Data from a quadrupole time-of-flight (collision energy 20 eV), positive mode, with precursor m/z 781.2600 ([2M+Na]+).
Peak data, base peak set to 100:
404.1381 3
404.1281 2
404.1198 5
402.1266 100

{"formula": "C18H22FN3O3S", "rdbe": "9"}
